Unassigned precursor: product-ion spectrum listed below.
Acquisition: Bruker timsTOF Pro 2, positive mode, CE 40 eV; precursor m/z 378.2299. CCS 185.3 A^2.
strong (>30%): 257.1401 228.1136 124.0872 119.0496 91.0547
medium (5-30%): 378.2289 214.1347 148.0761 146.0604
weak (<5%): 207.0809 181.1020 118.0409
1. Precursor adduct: [M+H]+
2. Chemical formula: C22H27N5O
3. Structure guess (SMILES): CC(CNC(=O)c1cccc(CN(C)Cc2ccccc2)c1)c1nncn1C
4. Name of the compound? 3-{[benzyl(methyl)amino]methyl}-N-[2-(4-methyl-4H-1,2,4-triazol-3-yl)propyl]benzamide
